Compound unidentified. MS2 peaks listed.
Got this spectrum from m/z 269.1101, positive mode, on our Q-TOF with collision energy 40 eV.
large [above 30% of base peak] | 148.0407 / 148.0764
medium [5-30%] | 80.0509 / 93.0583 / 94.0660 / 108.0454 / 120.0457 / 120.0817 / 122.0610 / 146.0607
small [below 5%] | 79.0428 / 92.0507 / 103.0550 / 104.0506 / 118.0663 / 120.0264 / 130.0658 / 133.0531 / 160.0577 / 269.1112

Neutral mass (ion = [M+H]+): 269.1101 - 1.0073 = 268.1028 Da.
20 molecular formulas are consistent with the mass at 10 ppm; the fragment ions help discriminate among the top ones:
C6H14F2N8S -0.7 ppm, 100%
C13H14F2N2O2 +1.8 ppm, 100%
C10H15F3N2O3 -2.4 ppm, 100%
Coverage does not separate C13H14F2N2O2 from C6H14F2N8S; the formula is C13H14F2N2O2 (+1.8 ppm, RDBE 7).
Breaking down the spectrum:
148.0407 C8H6NO2+, loss of C5H9F2N
146.0607 C6H9FNO2+, loss of C7H6FN
130.0658 C6H9FNO+, loss of C7H6FNO
120.0264 C4H4F2NO+, loss of C9H11NO
Proposed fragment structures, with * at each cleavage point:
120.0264 *C(=O)N1CC(F)(F)C1
Formula C13H14F2N2O2 - structure C1(c2ccncc2)OCCC1C(=O)N1CC(F)(F)C1.
